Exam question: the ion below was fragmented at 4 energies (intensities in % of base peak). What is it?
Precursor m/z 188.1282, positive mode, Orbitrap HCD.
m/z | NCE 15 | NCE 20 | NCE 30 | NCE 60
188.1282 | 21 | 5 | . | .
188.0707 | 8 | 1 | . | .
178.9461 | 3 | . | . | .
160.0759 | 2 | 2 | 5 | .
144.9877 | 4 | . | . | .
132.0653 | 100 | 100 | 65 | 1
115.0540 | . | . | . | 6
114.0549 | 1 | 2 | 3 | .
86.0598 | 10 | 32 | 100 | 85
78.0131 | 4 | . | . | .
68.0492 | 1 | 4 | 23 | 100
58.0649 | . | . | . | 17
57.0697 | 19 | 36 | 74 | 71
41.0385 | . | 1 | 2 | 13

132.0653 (C5H10NO3+) rules the low-energy spectrum, and 68.0492 (C4H6N+) rules the high-energy one.
1. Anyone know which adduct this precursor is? [M+H]+
2. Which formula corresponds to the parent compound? C9H17NO3
3. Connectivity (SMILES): C1(OC(C)(C)C)CNC(C(=O)O)C1
4. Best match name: H-Hyp(tBu)-OH
